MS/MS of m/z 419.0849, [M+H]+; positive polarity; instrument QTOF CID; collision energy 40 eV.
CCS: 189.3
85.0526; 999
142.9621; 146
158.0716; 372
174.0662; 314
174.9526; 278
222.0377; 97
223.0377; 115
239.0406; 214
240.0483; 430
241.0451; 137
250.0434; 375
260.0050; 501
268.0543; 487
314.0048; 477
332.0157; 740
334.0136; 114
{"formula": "C18H18N4O4S2", "neutral_losses": "C4H9NO (morpholine) to 332.0157", "smiles": "O=C(Nc1cccc(-c2ccn[nH]2)c1)c1sccc1S(=O)(=O)N1CCOCC1"}
